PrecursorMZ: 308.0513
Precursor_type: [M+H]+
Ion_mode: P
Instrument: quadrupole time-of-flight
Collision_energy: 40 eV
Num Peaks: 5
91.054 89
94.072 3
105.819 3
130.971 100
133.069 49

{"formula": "C15H14ClNO2S", "smiles": "O=C(Cc1ccc(Cl)s1)NC1c2ccccc2CC1O"}
